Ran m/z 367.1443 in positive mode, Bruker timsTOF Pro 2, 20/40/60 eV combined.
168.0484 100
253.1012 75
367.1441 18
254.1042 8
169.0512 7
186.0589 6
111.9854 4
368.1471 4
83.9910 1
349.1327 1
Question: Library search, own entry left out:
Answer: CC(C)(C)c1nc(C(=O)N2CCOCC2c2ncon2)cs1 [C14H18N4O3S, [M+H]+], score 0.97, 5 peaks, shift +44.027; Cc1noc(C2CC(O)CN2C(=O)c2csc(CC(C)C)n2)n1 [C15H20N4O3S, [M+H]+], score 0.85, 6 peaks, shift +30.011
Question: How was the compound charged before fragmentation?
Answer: [M+H]+
Question: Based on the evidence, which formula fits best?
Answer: C16H22N4O4S
Question: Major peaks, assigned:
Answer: 253.1012 C12H17N2O2S+, 168.0484 C8H10NOS+, 111.9854 C4H2NOS+
Question: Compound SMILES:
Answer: COCc1nc(C2COCCN2C(=O)c2csc(C(C)(C)C)n2)no1
Question: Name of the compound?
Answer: 4-(2-tert-butyl-1,3-thiazole-4-carbonyl)-3-[5-(methoxymethyl)-1,2,4-oxadiazol-3-yl]morpholine
